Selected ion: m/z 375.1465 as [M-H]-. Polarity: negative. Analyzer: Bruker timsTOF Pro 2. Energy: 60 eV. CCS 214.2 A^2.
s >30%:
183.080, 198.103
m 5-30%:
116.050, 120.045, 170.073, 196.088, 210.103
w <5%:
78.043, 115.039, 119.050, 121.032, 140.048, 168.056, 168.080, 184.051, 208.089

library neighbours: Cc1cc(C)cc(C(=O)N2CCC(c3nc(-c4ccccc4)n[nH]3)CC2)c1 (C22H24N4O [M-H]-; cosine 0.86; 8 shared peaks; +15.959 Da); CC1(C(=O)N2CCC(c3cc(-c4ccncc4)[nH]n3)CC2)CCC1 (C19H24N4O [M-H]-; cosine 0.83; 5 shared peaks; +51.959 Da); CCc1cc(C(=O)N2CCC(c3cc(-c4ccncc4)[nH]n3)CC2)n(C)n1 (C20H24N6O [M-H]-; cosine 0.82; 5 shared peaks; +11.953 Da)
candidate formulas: C21H20N4O3 (+0.6 ppm), C13H24F4N4O2S (-4.9 ppm), C13H31Cl2N4O2P (-6.4 ppm), C18H24N4O3S (-8.3 ppm), C10H26Cl2N8O3 (+8.7 ppm); 100 CHNOPSFCl formulas within 10 ppm
formula: C21H20N4O3
fragments: 210.103 C13H12N3-; 198.103 C12H12N3-; 196.088 C12H10N3-
smiles: [nH]1nc(-c2ccccc2)nc1C1CCN(C(=O)c2ccc(C(=O)O)cc2)CC1
